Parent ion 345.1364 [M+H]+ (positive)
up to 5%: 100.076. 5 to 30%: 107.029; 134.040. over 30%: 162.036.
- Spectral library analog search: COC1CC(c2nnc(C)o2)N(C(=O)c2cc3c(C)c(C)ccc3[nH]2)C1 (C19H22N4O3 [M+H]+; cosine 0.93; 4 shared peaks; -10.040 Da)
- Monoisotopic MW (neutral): 344.1285
- Identify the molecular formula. C17H17FN4O3
- Annotate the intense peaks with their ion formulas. 162.036 C9H5FNO+; 134.040 C8H5FN+
- Anyone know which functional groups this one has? amide; benzene ring; indole; morpholine; aryl fluoride
- What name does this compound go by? 4-fluoro-2-[(2R,3S)-2-methyl-3-(3-methyl-1,2,4-oxadiazol-5-yl)morpholine-4-carbonyl]-1H-indole
- Compound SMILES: Cc1noc(C2C(C)OCCN2C(=O)c2cc3c(F)cccc3[nH]2)n1
- MS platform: Bruker timsTOF Pro 2
- Collision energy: 40 eV
- Collision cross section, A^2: 179.7
